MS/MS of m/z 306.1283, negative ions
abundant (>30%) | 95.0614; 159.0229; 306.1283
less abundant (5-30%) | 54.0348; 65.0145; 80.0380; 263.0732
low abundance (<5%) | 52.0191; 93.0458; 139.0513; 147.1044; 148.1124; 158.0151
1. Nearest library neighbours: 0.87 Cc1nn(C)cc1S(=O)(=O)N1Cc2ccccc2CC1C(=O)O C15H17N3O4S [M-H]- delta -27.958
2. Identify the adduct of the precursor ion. [M-H]-
3. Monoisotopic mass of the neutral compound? 307.1354
4. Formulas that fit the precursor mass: C13H15F2N7 (-0.4 ppm), C15H21N3O2S (+0.4 ppm), C15H18F5N (-1.2 ppm), C12H22FN3O3S (-3.3 ppm); 15 CHNOPSFCl formulas within 5 ppm
5. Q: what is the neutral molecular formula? C15H21N3O2S
6. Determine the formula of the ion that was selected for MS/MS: C15H20N3O2S-
7. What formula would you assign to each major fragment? 159.0229 C5H7N2O2S-, 95.0614 C5H7N2-, 80.0380 C4H4N2-
8. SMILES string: C(CC)Cc1ccc(NS(=O)(=O)c2cn(C)nc2C)cc1
9. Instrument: Orbitrap ID-X, MSn scans merged into one pseudo-MS2
10. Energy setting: NCE 20/40/60 merged
